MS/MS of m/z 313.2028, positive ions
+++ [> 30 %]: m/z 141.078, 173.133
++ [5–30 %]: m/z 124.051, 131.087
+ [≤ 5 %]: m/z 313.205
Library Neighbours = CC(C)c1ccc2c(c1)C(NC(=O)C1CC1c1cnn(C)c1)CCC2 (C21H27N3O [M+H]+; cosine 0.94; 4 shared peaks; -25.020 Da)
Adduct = [M+H]+
Candidate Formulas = C10H26ClFN8 (+0.7 ppm), C18H24N4O (+1.6 ppm), C13H24F4N4 (+5.8 ppm), C14H30ClFN2O2 (-7.9 ppm); 20 CHNOPSFCl formulas within 10 ppm
Formula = C18H24N4O
Smiles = CC(C)c1ccc2c(c1)C(NC(=O)CCc1nnc[nH]1)CCC2
Instrument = Bruker timsTOF Pro 2
Collision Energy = 20 eV
Ccs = 187.0
